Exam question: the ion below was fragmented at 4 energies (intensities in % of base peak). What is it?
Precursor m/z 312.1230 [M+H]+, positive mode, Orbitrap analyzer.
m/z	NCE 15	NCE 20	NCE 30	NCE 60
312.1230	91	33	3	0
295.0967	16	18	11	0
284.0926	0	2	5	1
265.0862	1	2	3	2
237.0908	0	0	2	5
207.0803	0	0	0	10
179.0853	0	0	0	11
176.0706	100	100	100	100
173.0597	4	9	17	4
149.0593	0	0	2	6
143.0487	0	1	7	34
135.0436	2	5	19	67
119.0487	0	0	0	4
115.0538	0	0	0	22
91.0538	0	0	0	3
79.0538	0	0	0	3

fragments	295.0967 C18H15O4+, 207.0803 C15H11O+, 179.0853 C14H11+, 176.0706 C10H10NO2+, 173.0597 C11H9O2+, 143.0487 C10H7O+, 135.0436 C8H7O2+, 115.0538 C9H7+
formula	C18H17NO4
smiles	c1cc2c(cc1CC1NCCc3cc4c(cc31)OCO4)OCO2
